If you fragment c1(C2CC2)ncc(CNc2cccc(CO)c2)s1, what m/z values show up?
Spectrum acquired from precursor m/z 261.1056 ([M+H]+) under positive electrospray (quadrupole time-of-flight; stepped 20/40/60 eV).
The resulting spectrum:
89.039[9] 91.055[14] 98.007[31] 118.066[61] 126.038[100] 136.076[28] 138.038[7] 143.073[9] 176.054[33] 209.108[23] 243.096[49] 261.107[27]
Ion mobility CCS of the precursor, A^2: 161.7
